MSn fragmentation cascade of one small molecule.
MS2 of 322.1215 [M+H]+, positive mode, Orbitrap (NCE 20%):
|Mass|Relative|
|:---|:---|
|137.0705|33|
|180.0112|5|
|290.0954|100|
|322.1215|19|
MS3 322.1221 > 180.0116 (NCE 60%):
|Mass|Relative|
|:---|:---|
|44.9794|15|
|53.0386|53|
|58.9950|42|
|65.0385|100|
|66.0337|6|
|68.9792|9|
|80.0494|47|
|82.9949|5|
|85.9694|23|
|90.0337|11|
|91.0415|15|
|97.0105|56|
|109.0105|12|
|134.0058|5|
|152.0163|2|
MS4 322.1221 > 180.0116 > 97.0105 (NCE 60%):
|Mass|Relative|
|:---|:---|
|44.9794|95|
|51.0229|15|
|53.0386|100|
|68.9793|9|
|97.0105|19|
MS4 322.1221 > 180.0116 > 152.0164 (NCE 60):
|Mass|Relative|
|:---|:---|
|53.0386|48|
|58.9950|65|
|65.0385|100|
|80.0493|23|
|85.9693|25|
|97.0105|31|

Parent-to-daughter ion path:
C15H20N3O3S+ -(C7H14N2O)-> C8H6NO2S+ -(CO)-> C7H6NOS+
{"formula": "C15H19N3O3S", "smiles": "COC(=O)c1c(NC(=O)c2c(C)nn(C)c2C)sc(C)c1C"}
